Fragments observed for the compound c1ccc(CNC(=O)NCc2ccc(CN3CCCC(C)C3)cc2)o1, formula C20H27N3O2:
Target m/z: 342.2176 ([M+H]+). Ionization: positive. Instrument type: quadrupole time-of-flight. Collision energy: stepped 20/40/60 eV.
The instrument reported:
-----
342.2179(1000) = C20H28N3O2+;
243.1139(31) = C14H15N2O2+;
200.1080(63) = C13H14NO+;
175.0876(63) = C10H11N2O+;
146.0611(189) = C9H8NO+;
139.0510(370) = C6H7N2O2+;
119.0738(196) = C8H9N+;
118.0659(34) = C8H8N+;
96.0454(105) = C5H6NO+;
93.0708(37) = C7H9+;
91.0552(399) = C7H7+;
81.0346(203) = C5H5O+
-----
